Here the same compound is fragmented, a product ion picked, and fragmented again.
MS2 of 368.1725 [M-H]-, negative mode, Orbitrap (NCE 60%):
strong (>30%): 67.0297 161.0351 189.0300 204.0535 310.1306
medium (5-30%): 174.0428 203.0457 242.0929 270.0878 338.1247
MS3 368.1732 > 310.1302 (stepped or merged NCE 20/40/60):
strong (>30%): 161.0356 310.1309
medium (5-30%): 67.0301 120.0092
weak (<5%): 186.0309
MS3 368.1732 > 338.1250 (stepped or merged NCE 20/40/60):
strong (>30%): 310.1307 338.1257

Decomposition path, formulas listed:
C19H22N5O3- -(C3H6O)-> C16H16N5O2-
C19H22N5O3- -(C2H6)-> C17H16N5O3-
Q: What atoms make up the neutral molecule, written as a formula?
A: C19H23N5O3
Q: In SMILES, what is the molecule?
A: COc1cc2nc(CN3CCCC(n4ccnc4)C3)[nH]c(=O)c2cc1OC
